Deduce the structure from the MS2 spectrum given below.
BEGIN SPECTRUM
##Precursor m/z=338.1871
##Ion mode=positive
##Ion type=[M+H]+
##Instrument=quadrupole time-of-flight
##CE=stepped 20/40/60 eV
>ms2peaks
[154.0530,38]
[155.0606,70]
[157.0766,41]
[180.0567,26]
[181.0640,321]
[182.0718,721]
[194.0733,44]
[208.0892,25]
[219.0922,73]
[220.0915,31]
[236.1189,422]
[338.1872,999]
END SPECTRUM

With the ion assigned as [M+H]+, the free molecule has mass 338.1871 - 1.0073 = 337.1798.
Tolerance 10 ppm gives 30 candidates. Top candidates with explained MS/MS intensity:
C20H23N3O2 +2.4 ppm, 98%
C10H21F2N9O2 +3.5 ppm, 71%
C16H29ClFNO3 -6.5 ppm, 82%
C13H20FN9O +6.9 ppm, 57%
C17H24F5N -9.1 ppm, 82%
Second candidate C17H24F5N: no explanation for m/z 219.0922. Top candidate C20H23N3O2: C15H11N2+.
The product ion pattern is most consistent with C20H23N3O2 (mass error +2.4 ppm, RDBE 11).
Explained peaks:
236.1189 C15H14N3+, loss of C5H10O2
219.0922 C15H11N2+, loss of C5H13NO2
194.0733 C12H8N3+, loss of C8H16O2
182.0718 C11H8N3+, loss of C9H16O2
155.0606 C10H7N2+, loss of C10H17NO2
Substructures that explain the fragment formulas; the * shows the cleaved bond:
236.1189 *C1CCN(c2c(C#N)cnc3ccccc23)CC1
155.0606 *c1c(C#N)cnc2ccccc12
Best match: N1(c2c(C#N)cnc3ccccc23)CCC(OCC2CCOC2)CC1 [C20H23N3O2]
